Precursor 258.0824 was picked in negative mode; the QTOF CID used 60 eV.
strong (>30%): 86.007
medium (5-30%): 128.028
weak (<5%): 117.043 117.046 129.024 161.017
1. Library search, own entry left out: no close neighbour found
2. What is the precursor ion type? [M-H]-
3. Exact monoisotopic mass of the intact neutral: 259.0892
4. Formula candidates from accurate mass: C12H13N5S (+2.0 ppm), C9H20ClFNO2P (-2.9 ppm), C10H20Cl2FNO (-3.6 ppm), C6H15F2N5O2S (-6.9 ppm); 22 CHNOPSFCl formulas within 10 ppm
5. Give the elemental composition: C12H13N5S
6. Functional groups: benzene ring; imidazole
7. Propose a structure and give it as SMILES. CCc1nsc(NCc2ccc3[nH]cnc3c2)n1
